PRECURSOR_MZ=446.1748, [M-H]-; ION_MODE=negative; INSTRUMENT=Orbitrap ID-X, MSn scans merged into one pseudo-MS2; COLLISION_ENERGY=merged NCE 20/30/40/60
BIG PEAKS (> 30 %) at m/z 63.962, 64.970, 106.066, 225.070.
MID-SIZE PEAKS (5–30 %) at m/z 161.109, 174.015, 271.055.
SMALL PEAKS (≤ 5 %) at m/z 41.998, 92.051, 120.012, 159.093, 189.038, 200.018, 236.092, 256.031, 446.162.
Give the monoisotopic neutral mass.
447.1828
PRECURSOR_FORMULA:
C22H28N3O5S-
Identify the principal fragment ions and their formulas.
225.070 C10H13N2O2S-, 64.970 HO2S-, 63.962 O2S-
State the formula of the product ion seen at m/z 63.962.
O2S-
Loss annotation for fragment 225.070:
C12H15NO3
What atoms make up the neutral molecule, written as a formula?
C22H29N3O5S
Equivalents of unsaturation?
10
Identify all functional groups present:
amide, methoxy, aniline nitrogen, sulfonamide, benzene ring, piperazine
Annotated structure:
COc1ccc(CC(=O)NCCS(=O)(=O)N2CCN(c3ccccc3)CC2)cc1OC
